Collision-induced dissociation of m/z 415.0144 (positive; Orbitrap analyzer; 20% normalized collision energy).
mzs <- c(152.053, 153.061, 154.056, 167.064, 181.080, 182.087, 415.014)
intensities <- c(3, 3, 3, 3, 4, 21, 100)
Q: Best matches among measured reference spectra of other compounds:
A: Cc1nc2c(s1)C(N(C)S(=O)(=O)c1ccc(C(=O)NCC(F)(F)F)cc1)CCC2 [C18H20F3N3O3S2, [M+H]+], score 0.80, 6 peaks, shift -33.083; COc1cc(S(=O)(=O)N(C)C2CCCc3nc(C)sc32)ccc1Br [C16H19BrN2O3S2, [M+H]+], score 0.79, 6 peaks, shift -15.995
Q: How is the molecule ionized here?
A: [M+H]+
Q: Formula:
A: C16H19BrN2O2S2
Q: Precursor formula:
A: C16H20BrN2O2S2+
Q: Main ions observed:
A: 182.087 C9H14N2S+, 181.080 C9H13N2S+, 152.053 C8H10NS+
Q: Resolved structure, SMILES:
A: Cc1ccc(Br)c(S(=O)(=O)N(C)C2CCCc3nc(C)sc32)c1
Q: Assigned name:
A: 2-bromo-N,5-dimethyl-N-(2-methyl-4,5,6,7-tetrahydro-1,3-benzothiazol-7-yl)benzene-1-sulfonamide
